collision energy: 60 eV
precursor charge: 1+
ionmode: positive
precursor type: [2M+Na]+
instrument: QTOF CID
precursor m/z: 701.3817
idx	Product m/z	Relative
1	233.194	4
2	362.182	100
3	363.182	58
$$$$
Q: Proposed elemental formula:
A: C20H25N3O2
